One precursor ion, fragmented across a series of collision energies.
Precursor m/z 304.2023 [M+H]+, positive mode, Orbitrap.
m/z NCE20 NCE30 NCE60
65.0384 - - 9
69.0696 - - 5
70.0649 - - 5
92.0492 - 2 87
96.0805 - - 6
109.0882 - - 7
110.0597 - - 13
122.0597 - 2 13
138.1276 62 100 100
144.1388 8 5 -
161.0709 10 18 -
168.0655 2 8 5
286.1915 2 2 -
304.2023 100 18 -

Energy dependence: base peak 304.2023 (C17H26N3O2+) at low CE -> 138.1276 (C9H16N+) at high CE.
{"formula": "C17H25N3O2", "smiles": "COc1cc(C)cnc1C(=O)NCC1CCN(C2CC2)CC1"}
